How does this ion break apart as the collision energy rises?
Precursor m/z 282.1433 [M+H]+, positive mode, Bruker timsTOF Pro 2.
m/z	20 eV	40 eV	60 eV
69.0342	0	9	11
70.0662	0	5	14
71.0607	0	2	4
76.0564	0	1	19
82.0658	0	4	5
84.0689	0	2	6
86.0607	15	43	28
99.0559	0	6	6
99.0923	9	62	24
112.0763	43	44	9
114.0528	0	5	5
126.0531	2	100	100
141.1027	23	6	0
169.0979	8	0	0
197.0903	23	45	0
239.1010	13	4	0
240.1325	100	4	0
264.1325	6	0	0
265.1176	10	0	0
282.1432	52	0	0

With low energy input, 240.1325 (C9H17F3N3O+) is the prominent product ion; with high energy input, 126.0531 (C4H7F3N+) is.
What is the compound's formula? C11H18F3N3O2. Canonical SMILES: CC1CC(=O)NCCN1CC(=O)N(C)CC(F)(F)F. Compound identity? N-methyl-2-(7-methyl-5-oxo-1,4-diazepan-1-yl)-N-(2,2,2-trifluoroethyl)acetamide.
